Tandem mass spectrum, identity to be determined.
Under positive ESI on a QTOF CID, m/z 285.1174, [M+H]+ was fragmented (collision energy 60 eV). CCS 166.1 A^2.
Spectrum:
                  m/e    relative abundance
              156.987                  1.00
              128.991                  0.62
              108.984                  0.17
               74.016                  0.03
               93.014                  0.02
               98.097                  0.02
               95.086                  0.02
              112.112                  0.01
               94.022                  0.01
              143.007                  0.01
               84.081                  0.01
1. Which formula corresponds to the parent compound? C14H18ClFN2O
2. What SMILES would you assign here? CC1CCCN(C(=O)c2ccc(Cl)cc2F)C1CN
